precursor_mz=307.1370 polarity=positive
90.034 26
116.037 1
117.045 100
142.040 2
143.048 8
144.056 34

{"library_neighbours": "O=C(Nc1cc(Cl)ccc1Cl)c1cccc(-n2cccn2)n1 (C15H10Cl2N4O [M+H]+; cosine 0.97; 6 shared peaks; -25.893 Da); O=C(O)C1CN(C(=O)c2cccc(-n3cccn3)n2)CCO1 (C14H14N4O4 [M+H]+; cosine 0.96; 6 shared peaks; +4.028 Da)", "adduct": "[M+H]+", "formula": "C15H16F2N4O", "fragments": "144.056 C8H6N3+; 117.045 C7H5N2+", "name": "2-(4,4-difluoro-3-methylpiperidine-1-carbonyl)-6-(1H-pyrazol-1-yl)pyridine", "smiles": "CC1CN(C(=O)c2cccc(-n3cccn3)n2)CCC1(F)F", "instrument": "Bruker timsTOF Pro 2", "collision_energy": "60 eV", "ccs": "169.2"}
